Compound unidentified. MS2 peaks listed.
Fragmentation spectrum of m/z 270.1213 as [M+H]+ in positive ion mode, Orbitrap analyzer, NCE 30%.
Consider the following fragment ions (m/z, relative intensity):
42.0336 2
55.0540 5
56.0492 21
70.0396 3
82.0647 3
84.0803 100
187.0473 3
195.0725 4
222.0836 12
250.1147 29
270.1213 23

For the [M+H]+ case the neutral comes to 270.1213 - 1.0073 = 269.1140 Da.
Within 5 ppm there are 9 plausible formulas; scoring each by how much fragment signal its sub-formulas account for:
C13H14F3N3 +0.2 ppm, 100%
C11H11N9 +1.0 ppm, 75%
C8H20FN5S2 -1.5 ppm, 98%
C7H16FN5O5 +1.8 ppm, 100%
Tie-break: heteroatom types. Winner C13H14F3N3 (+0.2 ppm, RDBE 7); runner-up C7H16FN5O5 needs more element kinds.
Consistent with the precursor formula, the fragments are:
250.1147 C13H14F2N3+, loss of hydrogen fluoride (FH)
222.0836 C11H10F2N3+, loss of C2H5F
84.0803 C5H10N+, loss of C8H5F3N2; tetrahydropyridinium (piperidine type)
56.0492 C3H6N+, loss of C10H9F3N2
55.0540 C4H7+, loss of C9H8F3N3
Bond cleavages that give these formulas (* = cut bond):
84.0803 *C1CCNCC1
ID: c1ccc2c(c1)nc(C(F)(F)F)n2C1CCNCC1  FORMULA: C13H14F3N3
